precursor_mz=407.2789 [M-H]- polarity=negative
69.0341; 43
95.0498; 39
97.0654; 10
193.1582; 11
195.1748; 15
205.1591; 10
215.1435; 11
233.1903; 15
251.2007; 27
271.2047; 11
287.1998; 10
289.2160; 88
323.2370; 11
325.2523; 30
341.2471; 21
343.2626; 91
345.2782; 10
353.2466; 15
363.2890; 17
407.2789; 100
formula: C24H40O5
fragments: 343.2626 C23H35O2-; 289.2160 C19H29O2-; 69.0341 C4H5O-
class: Lipids and lipid-like molecules > Steroids and steroid derivatives > Bile acids, alcohols and derivatives
np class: Terpenoids; Steroids
smiles: CC(CCC(=O)O)C1CCC2C3C(O)CC4CC(O)CCC4(C)C3CC(O)C12C
instrument: Orbitrap ID-X
collision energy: NCE 60
